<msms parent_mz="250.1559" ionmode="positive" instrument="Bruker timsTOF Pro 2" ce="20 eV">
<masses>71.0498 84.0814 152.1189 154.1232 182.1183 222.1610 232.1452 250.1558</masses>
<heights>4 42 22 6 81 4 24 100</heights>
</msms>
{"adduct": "[M+H]+", "formula": "C13H19N3O2", "smiles": "O=C(C1CCCO1)N1CCCC(n2cccn2)C1"}
